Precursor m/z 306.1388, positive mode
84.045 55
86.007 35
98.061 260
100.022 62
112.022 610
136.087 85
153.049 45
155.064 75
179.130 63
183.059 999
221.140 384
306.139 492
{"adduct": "[M+H]+", "formula": "C14H19N5OS", "groups": "tertiary amine, morpholine, thiazole", "smiles": "Cc1nnc(CN2CCOC(c3nccs3)C2)n1C1CC1", "instrument": "Bruker timsTOF Pro 2", "collision_energy": "stepped 20/40/60 eV", "ccs": "166.9"}
